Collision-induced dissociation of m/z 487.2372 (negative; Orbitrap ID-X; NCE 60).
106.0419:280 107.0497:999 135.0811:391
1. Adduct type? [M+Cl]-
2. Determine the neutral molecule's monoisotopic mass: 452.2675
3. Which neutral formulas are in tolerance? C27H36N2O4 (+0.6 ppm), C20H33F5N6 (-2.0 ppm), C25H41O5P (-3.0 ppm), C20H38F6N2S (+4.0 ppm), C26H39F2O2P (+4.9 ppm); 43 CHNOPSFCl formulas within 5 ppm
4. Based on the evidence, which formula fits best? C27H36N2O4
5. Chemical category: Phenylpiperidines
6. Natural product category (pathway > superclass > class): Terpenoids / Diterpenoids
7. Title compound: Repaglinide
8. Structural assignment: c1(N2CCCCC2)ccccc1C(CC(C)C)NC(=O)Cc1ccc(C(=O)O)c(OCC)c1
